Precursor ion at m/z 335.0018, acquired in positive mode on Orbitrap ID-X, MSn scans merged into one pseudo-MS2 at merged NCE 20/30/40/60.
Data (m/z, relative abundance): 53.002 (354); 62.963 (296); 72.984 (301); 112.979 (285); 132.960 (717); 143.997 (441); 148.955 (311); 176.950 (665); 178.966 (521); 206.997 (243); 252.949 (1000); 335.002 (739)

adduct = [M+H]+
formula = C12H12Cl2N2O3S
groups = benzene ring, imidazole, aryl chloride
smiles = CCOc1cc(Cl)c(S(=O)(=O)n2ccnc2C)cc1Cl
